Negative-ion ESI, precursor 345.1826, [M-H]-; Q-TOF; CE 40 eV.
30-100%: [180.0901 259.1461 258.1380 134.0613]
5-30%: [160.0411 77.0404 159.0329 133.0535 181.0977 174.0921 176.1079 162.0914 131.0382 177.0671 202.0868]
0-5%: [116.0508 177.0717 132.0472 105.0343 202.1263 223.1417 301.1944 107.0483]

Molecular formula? C19H26N2O4. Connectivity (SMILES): CC(C)N(CC(=O)N1CCCCCC1)C(=O)c1ccc(C(=O)O)cc1.
